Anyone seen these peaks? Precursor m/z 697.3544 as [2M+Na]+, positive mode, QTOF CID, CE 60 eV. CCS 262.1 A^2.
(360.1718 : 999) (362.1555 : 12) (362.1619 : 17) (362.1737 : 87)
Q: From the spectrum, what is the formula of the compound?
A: C17H27N3O2S
Q: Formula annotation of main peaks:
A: 360.1718 C17H27N3NaO2S+
